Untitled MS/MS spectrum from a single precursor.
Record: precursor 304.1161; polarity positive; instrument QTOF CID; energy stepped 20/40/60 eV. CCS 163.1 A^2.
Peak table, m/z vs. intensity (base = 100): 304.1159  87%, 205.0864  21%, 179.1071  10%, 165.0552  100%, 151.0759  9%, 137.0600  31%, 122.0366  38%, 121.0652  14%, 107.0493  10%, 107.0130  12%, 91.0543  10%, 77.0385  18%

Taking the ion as [M+H]+, the neutral mass is 304.1161 - 1.0073 = 303.1088 Da.
Elemental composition C14H16F3NO3 (+2.0 ppm, RDBE 6), picked from 44 formulas within 10 ppm.
Main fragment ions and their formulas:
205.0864 C12H13O3+, loss of C2H4F3N
165.0552 C9H9O3+, loss of C5H8F3N
137.0600 C8H9O2+, loss of C6H8F3NO
122.0366 C7H6O2+, loss of C7H11F3NO
77.0385 C6H5+, loss of C8H12F3NO3; phenyl
Putative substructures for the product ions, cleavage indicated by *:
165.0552 *C(=O)c1cc(OC)cc(OC)c1
137.0600 *c1cc(OC)cc(OC)c1
The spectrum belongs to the C14H16F3NO3 compound C=CCN(CC(F)(F)F)C(=O)c1cc(OC)cc(OC)c1.
